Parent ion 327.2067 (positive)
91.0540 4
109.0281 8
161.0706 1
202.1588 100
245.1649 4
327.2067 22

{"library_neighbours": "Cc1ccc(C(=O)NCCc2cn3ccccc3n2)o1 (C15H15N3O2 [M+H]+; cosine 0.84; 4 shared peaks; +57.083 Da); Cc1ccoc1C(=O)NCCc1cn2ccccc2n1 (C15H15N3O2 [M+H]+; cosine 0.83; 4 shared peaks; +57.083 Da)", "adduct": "[M+H]+", "formula": "C20H26N2O2", "precursor_ion": "C20H27N2O2+", "name": "N'-[1-(4-hexylphenyl)ethylidene]-2-methyl-3-furohydrazide", "smiles": "CCCCCCc1ccc(C(C)=NNC(=O)c2ccoc2C)cc1", "instrument": "Orbitrap ID-X", "collision_energy": "NCE 30%"}
